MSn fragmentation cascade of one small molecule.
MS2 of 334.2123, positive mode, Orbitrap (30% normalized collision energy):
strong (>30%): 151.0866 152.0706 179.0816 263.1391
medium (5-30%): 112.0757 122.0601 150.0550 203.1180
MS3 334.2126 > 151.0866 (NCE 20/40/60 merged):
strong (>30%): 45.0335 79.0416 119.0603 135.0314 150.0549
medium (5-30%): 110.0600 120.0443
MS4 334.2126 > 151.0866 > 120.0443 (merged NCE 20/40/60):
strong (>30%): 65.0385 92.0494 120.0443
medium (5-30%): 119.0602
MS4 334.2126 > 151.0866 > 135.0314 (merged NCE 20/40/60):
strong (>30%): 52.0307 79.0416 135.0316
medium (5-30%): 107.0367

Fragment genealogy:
C18H28N3O3+ -(C10H17NO2)-> C8H11N2O+ -(CH5N)-> C7H6NO+
Question: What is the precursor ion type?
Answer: [M+H]+
Question: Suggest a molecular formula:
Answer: C18H27N3O3
Question: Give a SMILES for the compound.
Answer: COC(=O)C(c1cccnc1)N1CCC(CO)(NCC2CC2)CC1
